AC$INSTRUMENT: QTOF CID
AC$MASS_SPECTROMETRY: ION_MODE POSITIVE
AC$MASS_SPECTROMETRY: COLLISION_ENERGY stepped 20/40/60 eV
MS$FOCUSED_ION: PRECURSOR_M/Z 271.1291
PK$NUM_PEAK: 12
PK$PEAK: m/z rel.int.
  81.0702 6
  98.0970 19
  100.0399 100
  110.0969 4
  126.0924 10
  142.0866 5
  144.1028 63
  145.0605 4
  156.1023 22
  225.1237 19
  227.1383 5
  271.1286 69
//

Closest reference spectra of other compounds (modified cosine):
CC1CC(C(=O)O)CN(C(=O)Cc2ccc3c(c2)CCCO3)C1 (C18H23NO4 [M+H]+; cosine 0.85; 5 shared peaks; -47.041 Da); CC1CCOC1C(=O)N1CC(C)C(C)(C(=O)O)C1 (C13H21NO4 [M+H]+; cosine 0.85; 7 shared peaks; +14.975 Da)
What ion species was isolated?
[M+H]+
Which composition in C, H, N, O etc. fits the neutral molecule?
C12H18N2O5
Translate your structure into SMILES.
CN1C(=O)OCC1C(=O)N1CCC(C)(C(=O)O)CC1
